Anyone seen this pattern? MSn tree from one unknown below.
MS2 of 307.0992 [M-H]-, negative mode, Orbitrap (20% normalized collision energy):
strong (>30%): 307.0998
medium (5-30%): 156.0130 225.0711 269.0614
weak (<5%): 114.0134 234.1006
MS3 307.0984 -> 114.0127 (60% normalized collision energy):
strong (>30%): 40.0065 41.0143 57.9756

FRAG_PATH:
C12H15N6O2S- -(C9H11N3O2)-> C3H4N3S-
formula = C12H16N6O2S
smiles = Cc1nnc(NC(=O)Cn2nc3n(c2=O)CCCCC3)s1
